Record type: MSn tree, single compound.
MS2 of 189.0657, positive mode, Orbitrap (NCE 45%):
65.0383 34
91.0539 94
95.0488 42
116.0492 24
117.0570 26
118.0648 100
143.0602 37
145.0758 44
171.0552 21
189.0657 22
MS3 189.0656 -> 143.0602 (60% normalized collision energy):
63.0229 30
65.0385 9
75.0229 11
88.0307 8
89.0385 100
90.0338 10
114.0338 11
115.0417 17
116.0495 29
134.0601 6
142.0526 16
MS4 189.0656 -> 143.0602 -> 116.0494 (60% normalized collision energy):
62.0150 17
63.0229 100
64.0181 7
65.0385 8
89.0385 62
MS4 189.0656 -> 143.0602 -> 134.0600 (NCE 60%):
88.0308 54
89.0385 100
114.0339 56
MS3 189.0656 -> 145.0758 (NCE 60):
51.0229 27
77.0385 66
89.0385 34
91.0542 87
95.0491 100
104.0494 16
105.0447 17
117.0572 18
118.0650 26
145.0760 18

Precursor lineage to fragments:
C10H9N2O2+ -(CH2O2)-> C9H7N2+ -(CHN)-> C8H6N+
C10H9N2O2+ -(CO2)-> C9H9N2+
Ion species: [M+H]+
Chemical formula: C10H8N2O2
Which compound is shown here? 3-(1H-pyrazol-1-yl)benzoic acid
SMILES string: O=C(O)c1cccc(-n2cccn2)c1
